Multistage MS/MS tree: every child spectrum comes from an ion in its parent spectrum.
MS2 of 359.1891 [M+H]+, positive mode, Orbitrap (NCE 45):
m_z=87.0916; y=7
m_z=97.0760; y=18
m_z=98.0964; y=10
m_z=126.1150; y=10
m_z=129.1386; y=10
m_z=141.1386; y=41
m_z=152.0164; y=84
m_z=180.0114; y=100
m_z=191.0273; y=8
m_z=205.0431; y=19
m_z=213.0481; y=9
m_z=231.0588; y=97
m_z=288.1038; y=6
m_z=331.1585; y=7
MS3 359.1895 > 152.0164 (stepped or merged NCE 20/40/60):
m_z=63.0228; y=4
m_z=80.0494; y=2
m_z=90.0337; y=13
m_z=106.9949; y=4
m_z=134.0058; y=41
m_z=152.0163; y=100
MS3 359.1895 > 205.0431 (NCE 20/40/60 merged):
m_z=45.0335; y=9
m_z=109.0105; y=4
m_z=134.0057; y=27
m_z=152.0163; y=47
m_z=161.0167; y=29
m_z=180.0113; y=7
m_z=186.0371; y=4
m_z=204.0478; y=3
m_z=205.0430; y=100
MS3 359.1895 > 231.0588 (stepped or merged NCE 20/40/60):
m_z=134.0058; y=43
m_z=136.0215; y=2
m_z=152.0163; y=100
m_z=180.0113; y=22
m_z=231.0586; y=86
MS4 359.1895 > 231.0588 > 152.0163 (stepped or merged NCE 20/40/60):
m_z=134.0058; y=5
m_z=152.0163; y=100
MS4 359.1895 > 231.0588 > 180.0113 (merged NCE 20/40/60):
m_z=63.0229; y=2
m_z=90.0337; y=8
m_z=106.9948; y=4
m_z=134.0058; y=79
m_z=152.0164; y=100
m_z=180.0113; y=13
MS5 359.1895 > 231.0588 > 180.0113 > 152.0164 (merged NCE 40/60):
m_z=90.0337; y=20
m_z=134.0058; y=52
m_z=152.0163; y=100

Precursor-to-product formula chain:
C19H27N4OS+ -(C9H18N2)-> C10H9N2OS+
C19H27N4OS+ -(C7H16N2)-> C12H11N2OS+
Question: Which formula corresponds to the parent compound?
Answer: C19H26N4OS
Question: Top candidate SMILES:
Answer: CC(C)N1CCN(C2CCN(C(=O)c3nccc4ccsc34)C2)CC1
